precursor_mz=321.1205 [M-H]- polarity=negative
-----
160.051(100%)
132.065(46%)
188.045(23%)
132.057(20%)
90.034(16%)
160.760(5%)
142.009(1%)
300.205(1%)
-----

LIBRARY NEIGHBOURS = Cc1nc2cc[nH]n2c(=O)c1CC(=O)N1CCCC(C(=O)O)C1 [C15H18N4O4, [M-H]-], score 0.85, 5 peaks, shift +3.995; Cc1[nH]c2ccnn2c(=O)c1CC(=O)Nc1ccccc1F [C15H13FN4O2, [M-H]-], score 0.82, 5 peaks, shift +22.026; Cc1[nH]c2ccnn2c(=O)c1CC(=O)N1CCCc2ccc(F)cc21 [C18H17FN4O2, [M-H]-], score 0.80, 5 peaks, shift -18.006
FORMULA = C14H18N4O5
SMILES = COCCN(CC(=O)O)C(=O)Cc1c(C)[nH]c2ccnn2c1=O
INSTRUMENT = Bruker timsTOF Pro 2
COLLISION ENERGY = 40 eV
CCS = 169.4
